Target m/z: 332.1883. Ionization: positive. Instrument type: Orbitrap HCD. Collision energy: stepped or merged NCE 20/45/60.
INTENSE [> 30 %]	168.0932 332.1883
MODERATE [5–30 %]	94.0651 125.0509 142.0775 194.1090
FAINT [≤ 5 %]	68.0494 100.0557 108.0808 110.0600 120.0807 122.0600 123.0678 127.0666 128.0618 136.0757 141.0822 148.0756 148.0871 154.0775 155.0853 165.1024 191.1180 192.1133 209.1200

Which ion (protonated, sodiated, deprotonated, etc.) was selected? [M+H]+. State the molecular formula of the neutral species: C17H22FN5O. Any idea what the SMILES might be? Cc1nc(C)c(F)c(N2CCN(Cc3ccn(C)c(=O)c3)CC2)n1.
